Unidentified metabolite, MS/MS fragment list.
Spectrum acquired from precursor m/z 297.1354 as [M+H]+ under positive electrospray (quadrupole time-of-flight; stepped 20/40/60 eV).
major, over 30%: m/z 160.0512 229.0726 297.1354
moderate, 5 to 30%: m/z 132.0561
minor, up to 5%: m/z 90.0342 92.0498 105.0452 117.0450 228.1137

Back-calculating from [M+H]+, 297.1354 - 1.0073 yields a neutral mass of 296.1281 Da.
Elemental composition C16H16N4O2 (+2.7 ppm, RDBE 11), picked from 29 formulas within 10 ppm.
So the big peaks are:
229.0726 C11H9N4O2+, loss of C5H8
160.0512 C8H6N3O+, loss of C8H11NO
132.0561 C7H6N3+, loss of C9H11NO2
Cleavage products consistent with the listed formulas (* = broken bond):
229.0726 *n1c(NC(=O)c2ccon2)nc2ccccc21
160.0512 *C(=O)Nc1nc2ccccc2n1*
132.0561 *Nc1nc2ccccc2n1*
Final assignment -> N-(1-cyclopentyl-1H-1,3-benzodiazol-2-yl)-1,2-oxazole-3-carboxamide, C16H16N4O2, O=C(Nc1nc2ccccc2n1C1CCCC1)c1ccon1
